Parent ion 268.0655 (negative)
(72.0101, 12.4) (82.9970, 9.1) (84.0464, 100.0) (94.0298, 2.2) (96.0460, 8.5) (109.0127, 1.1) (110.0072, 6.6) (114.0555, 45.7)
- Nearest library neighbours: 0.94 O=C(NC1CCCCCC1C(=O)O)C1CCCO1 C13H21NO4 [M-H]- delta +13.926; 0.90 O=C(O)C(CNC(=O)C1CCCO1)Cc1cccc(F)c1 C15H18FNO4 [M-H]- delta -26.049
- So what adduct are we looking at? [M-H]-
- Neutral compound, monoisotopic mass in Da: 269.0722
- Candidate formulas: C12H15NO4S (+2.2 ppm), C9H14ClF2N3O2 (-5.5 ppm), C13H8FN5O (+5.5 ppm), C10H18ClFNO2P (-7.4 ppm), C11H18Cl2FNO (-8.1 ppm); 22 CHNOPSFCl formulas within 10 ppm
- What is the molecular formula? C12H15NO4S
- functional_groups: carboxylic acid, amide, thiophene
- Annotated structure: O=C(O)CC(NC(=O)C1CCCO1)c1cccs1
- Which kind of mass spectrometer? Bruker timsTOF Pro 2
- Collision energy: 60 eV
- Collision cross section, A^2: 161.9
